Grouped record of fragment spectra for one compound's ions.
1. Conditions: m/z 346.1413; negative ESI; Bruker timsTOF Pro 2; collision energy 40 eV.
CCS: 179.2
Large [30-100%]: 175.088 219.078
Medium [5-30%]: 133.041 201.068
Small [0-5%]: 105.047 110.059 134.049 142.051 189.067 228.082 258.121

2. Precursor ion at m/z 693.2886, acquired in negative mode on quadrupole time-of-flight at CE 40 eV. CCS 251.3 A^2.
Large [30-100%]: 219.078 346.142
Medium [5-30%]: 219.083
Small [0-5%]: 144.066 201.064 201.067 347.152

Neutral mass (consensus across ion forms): 347.1486 from 346.1413 as [M-H]-; 347.1479 from 693.2886 as [2M-H]-
FORMULA: C17H21N3O5
FRAGMENTS: from the [M-H]- precursor, 219.078 C11H11N2O3-, 201.068 C11H9N2O2-, 175.088 C10H11N2O-, 133.041 C7H5N2O-, 105.047 C6H5N2-
SMILES: O=C(O)CC1CN(C(=O)C2CC(=O)N(Cc3ccccn3)C2)CCO1
